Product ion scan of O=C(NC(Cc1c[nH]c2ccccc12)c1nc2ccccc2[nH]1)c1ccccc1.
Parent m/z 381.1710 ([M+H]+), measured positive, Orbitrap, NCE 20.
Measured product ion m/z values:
# STRONG
260.118, 381.171
# MEDIUM
105.033, 252.113
# WEAK
234.103, 250.097, 364.145
